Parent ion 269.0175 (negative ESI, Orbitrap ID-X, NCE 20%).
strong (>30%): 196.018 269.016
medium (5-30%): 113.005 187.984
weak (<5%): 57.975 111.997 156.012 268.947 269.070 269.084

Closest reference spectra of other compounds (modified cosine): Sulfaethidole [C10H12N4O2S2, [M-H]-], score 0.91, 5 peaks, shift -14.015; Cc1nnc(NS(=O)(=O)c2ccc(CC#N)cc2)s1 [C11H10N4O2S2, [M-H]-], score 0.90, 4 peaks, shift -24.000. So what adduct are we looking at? [M-H]-. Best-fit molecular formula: C9H10N4O2S2. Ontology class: Benzenoids > Benzene and substituted derivatives > Benzenesulfonamides. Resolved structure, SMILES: Cc1nnc(NS(=O)(=O)c2ccc(N)cc2)s1. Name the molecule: sulfamethizole.
